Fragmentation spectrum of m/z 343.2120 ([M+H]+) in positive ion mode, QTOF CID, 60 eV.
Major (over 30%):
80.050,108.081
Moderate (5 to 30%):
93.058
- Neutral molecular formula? C19H26N4O2
- Which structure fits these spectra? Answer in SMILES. N(C(=O)CN(C)Cc1ccn(CC)c1)c1ccc(C(=O)N(C)C)cc1
